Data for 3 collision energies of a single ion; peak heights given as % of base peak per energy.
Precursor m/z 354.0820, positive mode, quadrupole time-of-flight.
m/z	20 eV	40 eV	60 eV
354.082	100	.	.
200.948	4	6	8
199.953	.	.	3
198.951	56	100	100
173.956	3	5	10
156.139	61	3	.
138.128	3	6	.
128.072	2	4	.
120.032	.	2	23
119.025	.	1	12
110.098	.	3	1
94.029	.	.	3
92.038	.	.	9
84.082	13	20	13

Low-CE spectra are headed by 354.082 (C15H21BrN3O2+); high-CE spectra are headed by 198.951 (C6H4BrN2O+).
ADDUCT	[M+H]+
FRAGMENTS	198.951 C6H4BrN2O+; 156.139 C9H18NO+; 120.032 C6H4N2O+; 119.025 C6H3N2O+; 84.082 C5H10N+
FORMULA	C15H20BrN3O2
SMILES	C1CN(C(=O)Nc2ccncc2Br)CCC1OC1CCC1
